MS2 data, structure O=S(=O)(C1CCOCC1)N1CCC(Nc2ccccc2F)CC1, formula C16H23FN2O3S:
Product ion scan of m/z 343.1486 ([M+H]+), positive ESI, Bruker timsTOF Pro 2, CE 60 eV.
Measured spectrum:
67.0548 999
70.0652 238
82.0654 400
84.0807 481
85.0652 249
92.0500 368
96.0809 870
98.0964 470
112.0560 474
119.0857 271
122.0399 218
124.1127 251
136.0555 372
148.0562 283
152.0872 904
164.0867 224
CCS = 175.5
